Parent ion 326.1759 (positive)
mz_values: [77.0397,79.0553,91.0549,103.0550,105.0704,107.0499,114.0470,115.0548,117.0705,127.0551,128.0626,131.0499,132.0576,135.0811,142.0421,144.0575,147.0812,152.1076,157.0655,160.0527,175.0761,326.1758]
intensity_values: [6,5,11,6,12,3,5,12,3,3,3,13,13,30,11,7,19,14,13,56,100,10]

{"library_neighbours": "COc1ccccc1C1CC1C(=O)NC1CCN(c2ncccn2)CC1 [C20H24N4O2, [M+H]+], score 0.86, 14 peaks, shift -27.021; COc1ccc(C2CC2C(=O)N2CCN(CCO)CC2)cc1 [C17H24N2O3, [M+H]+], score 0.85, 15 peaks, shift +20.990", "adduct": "[M+H]+", "formula": "C20H23NO3", "fragments": "175.0761 C11H11O2+; 160.0527 C10H8O2+; 152.1076 C9H14NO+; 147.0812 C10H11O+; 135.0811 C9H11O+", "smiles": "COc1ccc(C2CC2C(=O)NCCc2ccccc2OC)cc1", "name": "2-(4-methoxyphenyl)-N-[2-(2-methoxyphenyl)ethyl]cyclopropane-1-carboxamide", "instrument": "Bruker timsTOF Pro 2", "collision_energy": "stepped 20/40/60 eV", "ccs": "183.0"}
